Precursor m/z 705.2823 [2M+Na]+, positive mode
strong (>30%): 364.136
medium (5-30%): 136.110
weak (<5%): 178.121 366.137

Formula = C17H24FNO3S
Smiles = CC1CCCC(C)N1C(=O)CS(=O)(=O)C(C)c1cccc(F)c1
Instrument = Bruker timsTOF Pro 2
Collision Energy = 40 eV
Ccs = 260.2
